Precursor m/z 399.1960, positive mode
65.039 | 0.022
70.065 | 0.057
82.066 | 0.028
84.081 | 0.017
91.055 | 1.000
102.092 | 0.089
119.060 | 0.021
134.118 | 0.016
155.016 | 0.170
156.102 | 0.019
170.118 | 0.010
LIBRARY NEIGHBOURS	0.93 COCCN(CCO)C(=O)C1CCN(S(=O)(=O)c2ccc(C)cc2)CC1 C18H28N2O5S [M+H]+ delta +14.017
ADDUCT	[M+H]+
CANDIDATE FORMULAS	C21H32Cl2N2O (-1.1 ppm), C24H27FO4 (-1.5 ppm), C19H30N2O5S (+3.0 ppm); 93 CHNOPSFCl formulas within 10 ppm
FORMULA	C19H30N2O5S
SMILES	COCCN(CCOC)C(=O)C1CCCN(S(=O)(=O)c2ccc(C)cc2)C1
INSTRUMENT	Bruker timsTOF Pro 2
COLLISION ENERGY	60 eV
CCS	192.5
